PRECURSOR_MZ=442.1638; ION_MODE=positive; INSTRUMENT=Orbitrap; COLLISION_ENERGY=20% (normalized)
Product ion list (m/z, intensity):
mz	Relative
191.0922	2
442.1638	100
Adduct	[M+H]+
Formula	C22H24ClN5O3
Rdbe	13
Smiles	CCn1c(=O)c(N2CCN(C(=O)COc3ccc(Cl)cc3C)CC2)nc2ccncc21
Name	2-{4-[2-(4-CHLORO-2-METHYLPHENOXY)ACETYL]PIPERAZIN-1-YL}-4-ETHYL-3H,4H-PYRIDO[3,4-B]PYRAZIN-3-ONE
